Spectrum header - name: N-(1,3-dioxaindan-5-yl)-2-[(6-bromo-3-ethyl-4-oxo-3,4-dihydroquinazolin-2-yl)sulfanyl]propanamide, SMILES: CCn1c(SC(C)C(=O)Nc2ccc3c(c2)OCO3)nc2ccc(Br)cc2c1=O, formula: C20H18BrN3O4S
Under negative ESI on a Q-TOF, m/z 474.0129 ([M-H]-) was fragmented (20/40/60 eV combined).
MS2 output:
282.9550	100	C10H8BrN2OS-
266.9771	48
386.0136	32
254.9238	23	C8H4BrN2OS-
211.9173	17
78.9178	5	Br-
195.9409	3
329.9894	2
